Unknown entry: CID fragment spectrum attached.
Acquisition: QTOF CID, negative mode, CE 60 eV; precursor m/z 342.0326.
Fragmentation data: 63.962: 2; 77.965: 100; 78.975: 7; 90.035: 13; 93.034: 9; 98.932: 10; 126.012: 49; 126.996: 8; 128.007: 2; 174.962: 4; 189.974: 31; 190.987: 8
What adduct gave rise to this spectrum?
[M-H]-
Formula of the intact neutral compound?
C13H14ClN3O4S
Which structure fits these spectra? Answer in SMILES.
Cc1c(C(NS(=O)(=O)c2ccccc2Cl)C(=O)O)cnn1C
